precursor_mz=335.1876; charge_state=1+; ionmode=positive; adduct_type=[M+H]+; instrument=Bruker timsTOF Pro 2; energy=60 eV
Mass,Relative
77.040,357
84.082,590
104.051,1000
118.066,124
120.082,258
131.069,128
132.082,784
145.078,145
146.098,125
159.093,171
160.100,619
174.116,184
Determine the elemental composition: C20H22N4O. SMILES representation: CC(c1nc(-c2ccccc2)no1)N1CCN(c2ccccc2)CC1.
